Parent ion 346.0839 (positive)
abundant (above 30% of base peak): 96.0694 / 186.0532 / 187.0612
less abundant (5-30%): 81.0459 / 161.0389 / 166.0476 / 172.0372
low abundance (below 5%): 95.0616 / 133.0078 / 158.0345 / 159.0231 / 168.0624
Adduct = [M+H]+
Neutral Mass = 345.0759
Formula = C14H14F3N3O2S
Fragments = 186.0532 C9H7F3N+; 172.0372 C8H5F3N+; 96.0694 C5H8N2+
Smiles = CCn1cc(S(=O)(=O)N2CCCc3cc(F)c(F)c(F)c32)cn1
Instrument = Bruker timsTOF Pro 2
Collision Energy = 40 eV
Ccs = 175.8
